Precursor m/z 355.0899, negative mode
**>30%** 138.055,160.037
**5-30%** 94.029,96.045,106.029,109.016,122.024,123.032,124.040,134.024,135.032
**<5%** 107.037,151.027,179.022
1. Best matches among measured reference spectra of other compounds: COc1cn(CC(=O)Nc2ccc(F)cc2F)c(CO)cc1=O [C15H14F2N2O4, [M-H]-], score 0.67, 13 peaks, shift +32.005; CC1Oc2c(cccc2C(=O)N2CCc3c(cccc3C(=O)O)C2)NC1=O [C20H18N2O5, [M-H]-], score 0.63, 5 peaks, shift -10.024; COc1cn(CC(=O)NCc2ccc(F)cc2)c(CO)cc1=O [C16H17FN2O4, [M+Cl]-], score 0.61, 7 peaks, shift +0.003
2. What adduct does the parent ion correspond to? [M-H]-
3. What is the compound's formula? C16H15F3N2O4
4. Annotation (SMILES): COc1cn(CC(=O)Nc2cccc(C(F)(F)F)c2)c(CO)cc1=O
5. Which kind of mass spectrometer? Orbitrap ID-X
6. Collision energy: 60% (normalized)
